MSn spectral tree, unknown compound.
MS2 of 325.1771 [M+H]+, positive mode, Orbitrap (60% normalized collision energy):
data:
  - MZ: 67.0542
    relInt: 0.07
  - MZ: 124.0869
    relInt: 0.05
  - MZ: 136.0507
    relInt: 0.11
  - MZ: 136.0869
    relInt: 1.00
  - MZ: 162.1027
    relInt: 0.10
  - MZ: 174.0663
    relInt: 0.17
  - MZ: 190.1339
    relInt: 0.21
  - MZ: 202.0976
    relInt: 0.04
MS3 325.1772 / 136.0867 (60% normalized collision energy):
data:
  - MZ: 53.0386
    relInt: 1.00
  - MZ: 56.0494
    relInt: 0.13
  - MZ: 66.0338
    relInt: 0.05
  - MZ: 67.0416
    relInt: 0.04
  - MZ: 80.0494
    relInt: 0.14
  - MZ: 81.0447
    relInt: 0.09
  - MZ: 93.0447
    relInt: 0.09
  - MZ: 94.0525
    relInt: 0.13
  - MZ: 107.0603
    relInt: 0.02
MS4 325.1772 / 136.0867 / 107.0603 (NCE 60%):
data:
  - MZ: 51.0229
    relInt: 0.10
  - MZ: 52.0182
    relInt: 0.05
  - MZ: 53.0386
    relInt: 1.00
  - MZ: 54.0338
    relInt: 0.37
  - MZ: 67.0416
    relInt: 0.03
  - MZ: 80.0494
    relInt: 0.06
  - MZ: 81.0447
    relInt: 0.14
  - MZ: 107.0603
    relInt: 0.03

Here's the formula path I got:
C17H21N6O+, minus C10H11N3O gives C7H10N3+, minus CH3N gives C6H7N2+
{"formula": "C17H20N6O", "smiles": "CCc1cc(N2CCC(n3c(=O)[nH]c4cccnc43)CC2)ncn1"}
